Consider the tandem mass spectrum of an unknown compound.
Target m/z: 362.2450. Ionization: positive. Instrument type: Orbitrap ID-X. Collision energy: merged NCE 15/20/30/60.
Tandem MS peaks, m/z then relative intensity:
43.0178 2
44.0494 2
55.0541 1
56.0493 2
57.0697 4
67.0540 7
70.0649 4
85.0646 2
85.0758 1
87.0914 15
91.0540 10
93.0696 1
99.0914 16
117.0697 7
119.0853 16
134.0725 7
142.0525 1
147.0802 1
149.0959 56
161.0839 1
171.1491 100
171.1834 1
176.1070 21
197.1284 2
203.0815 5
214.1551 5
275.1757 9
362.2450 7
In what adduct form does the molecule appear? [M+H]+. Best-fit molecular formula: C20H31N3O3. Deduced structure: COc1ccc(C)cc1C(C)NC(=O)N1CCN(C2CCOCC2)CC1.
